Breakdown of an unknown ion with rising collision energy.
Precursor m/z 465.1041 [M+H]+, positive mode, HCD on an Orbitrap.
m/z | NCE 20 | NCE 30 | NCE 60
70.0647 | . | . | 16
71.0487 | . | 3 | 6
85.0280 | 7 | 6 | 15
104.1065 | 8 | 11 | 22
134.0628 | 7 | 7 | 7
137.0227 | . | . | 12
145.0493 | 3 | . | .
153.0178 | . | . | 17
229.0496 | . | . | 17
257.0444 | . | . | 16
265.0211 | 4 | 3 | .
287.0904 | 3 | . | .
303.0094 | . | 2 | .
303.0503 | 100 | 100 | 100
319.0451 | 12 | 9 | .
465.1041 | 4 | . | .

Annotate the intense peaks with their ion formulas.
303.0503 C15H11O7+; 257.0444 C14H9O5+; 153.0178 C7H5O4+; 137.0227 C7H5O3+; 85.0280 C4H5O2+
Empirical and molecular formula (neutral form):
C21H20O12
Tentative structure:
O=c1c(O)c(-c2ccc(OC3OC(CO)C(O)C(O)C3O)c(O)c2)oc2cc(O)cc(O)c12
Identity:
Spiraeoside
